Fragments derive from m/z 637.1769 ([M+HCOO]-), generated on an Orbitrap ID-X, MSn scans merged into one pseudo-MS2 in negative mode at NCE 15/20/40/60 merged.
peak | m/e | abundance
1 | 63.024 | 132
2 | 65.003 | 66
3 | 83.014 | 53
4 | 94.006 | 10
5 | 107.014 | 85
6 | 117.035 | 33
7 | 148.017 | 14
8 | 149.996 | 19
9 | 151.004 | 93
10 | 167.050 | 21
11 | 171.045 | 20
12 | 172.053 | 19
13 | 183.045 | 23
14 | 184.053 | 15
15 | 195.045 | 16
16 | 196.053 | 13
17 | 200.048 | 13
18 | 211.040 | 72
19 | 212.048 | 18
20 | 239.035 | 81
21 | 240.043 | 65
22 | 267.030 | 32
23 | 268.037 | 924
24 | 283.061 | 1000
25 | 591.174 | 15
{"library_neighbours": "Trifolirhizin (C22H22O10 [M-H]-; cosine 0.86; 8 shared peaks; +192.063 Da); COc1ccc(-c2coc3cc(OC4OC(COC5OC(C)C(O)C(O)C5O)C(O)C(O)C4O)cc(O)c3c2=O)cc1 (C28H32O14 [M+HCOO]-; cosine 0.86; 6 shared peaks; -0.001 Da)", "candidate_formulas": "C28H32O14 (-0.9 ppm), C23H31F6N2O7P (+2.3 ppm), C17H32Cl2F6N10S (-4.5 ppm); 415 CHNOPSFCl formulas within 5 ppm", "formula": "C28H32O14", "np_class": "Shikimates and Phenylpropanoids / Flavonoids", "groups": "phenol, alcohol, methoxy, glycoside, benzene ring", "smiles": "COc1ccc(-c2cc(=O)c3c(O)cc(OC4OC(COC5OC(C)C(O)C(O)C5O)C(O)C(O)C4O)cc3o2)cc1", "name": "Linarin", "reported_from": "Buddleja officinalis, Cirsium japonicum and others"}
